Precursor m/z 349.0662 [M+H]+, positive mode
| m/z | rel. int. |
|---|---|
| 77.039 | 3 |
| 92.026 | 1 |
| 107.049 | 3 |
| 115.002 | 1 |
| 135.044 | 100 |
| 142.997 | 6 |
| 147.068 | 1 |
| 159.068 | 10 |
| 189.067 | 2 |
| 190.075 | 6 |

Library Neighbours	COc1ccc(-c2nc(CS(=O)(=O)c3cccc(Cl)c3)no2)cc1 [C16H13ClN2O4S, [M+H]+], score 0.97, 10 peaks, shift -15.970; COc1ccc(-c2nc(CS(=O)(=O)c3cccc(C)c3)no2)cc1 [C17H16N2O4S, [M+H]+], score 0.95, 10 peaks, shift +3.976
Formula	C16H13FN2O4S
Precursor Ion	C16H14FN2O4S+
Smiles	COc1ccc(-c2nc(CS(=O)(=O)c3ccc(F)cc3)no2)cc1
Instrument	Bruker timsTOF Pro 2
Collision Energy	40 eV
Ccs	177.2
